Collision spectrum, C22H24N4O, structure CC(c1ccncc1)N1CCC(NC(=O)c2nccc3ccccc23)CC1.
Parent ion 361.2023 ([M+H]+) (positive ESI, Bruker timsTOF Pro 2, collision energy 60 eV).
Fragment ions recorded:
155.0609 8
128.0504 75
106.0661 100
94.0661 6
80.0509 15
79.0557 5
78.0350 7
77.0401 9
